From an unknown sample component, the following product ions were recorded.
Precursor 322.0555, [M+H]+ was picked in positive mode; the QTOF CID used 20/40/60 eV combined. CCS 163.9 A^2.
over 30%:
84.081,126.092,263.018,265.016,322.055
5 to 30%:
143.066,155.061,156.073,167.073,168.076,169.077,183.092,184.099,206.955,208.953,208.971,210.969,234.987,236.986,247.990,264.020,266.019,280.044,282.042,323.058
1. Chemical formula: C14H16BrN3O
2. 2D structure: CC(=O)NC1CCCN(c2ccc(Br)cc2C#N)C1
